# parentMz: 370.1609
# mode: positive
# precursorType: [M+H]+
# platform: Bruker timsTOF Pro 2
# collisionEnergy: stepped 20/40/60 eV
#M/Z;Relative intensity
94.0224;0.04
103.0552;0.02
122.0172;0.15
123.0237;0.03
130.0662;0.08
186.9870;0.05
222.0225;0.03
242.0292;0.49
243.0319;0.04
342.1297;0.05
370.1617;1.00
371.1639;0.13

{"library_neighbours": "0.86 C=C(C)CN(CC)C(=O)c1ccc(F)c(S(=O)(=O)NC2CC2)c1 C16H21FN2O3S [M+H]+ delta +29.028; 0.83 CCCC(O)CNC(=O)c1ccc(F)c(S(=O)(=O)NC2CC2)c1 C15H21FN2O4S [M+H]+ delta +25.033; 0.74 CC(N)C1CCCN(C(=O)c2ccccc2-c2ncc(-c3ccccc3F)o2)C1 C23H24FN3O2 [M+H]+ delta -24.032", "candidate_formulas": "C17H21F6NO (+2.4 ppm), C17H24FN3O3S (+3.7 ppm), C18H17F2N7 (+6.2 ppm); 71 CHNOPSFCl formulas within 10 ppm", "formula": "C17H24FN3O3S", "fragments": "342.1297 C15H21FN3O3S+, 242.0292 C10H9FNO3S+, 186.9870 C7H4FO3S+", "smiles": "CCCN(C(=O)c1ccc(F)c(S(=O)(=O)NC2CC2)c1)C1CCNC1"}
